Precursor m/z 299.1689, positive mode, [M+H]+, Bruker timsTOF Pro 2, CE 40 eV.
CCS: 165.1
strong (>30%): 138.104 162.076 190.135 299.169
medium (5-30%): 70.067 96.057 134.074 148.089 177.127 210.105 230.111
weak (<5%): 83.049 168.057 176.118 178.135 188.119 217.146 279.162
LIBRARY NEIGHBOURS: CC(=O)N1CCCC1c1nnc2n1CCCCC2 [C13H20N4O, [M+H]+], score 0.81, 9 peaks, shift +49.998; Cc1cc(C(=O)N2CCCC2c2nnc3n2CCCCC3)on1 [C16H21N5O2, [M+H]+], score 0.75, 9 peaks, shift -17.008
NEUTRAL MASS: 298.1605
CANDIDATE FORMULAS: C16H24ClFN2 (+1.4 ppm), C14H20F2N4O (+3.7 ppm), C16H26O3S (+4.6 ppm), C14H28F2S2 (+5.3 ppm); 23 CHNOPSFCl formulas within 10 ppm
FORMULA: C14H20F2N4O
FRAGMENTS: 70.067 C4H8N+
SMILES: CC(F)(F)C(=O)N1CCCC1c1nnc2n1CCCCC2
NAME: 2,2-difluoro-1-(2-{5H,6H,7H,8H,9H-[1,2,4]triazolo[4,3-a]azepin-3-yl}pyrrolidin-1-yl)propan-1-one
